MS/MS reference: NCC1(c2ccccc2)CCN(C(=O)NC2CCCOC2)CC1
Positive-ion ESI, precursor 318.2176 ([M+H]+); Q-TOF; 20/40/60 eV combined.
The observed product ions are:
MID-SIZE PEAKS (5-30%)	91.0544 [C7H7+]; 132.0812 [C9H10N+]; 145.1015 [C11H13+]; 301.1913 [C18H25N2O2+]
BIG PEAKS (>30%)	129.0702 [C10H9+]; 174.1282 [C12H16N+]; 217.1341 [C13H17N2O+]; 318.2181 [C18H28N3O2+]
